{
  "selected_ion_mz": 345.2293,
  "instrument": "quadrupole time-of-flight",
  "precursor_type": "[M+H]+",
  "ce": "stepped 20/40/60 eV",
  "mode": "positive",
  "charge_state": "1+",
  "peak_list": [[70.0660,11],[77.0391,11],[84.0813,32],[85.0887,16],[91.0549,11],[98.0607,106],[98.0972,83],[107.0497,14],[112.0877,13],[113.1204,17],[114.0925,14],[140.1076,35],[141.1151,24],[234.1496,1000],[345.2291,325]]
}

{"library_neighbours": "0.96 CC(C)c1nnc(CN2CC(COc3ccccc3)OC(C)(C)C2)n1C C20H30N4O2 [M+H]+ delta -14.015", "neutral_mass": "344.2212", "candidate_formulas": "C19H28N4O2 (+2.3 ppm), C14H26F2N8 (-8.2 ppm), C16H29F5N2 (-8.9 ppm); 22 CHNOPSFCl formulas within 10 ppm", "formula": "C19H28N4O2", "name": "4-[(4-ethyl-5-methyl-4H-1,2,4-triazol-3-yl)methyl]-2,2-dimethyl-6-(phenoxymethyl)morpholine", "smiles": "c1ccc(OCC2CN(Cc3nnc(C)n3CC)CC(C)(C)O2)cc1"}
